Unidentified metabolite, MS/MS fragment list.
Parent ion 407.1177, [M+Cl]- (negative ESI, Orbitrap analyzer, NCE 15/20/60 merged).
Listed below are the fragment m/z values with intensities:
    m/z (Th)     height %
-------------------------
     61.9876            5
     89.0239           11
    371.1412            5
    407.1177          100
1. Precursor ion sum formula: C20H21ClFN2O4-
2. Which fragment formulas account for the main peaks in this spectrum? 371.1412 C20H20FN2O4-
3. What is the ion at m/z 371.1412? C20H20FN2O4-
4. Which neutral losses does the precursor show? ClH (hydrogen chloride) to 371.1412
5. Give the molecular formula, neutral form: C20H21FN2O4
6. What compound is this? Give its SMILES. COc1cc(OC)cc(C(=O)NCC2CC(=O)N(c3ccc(F)cc3)C2)c1
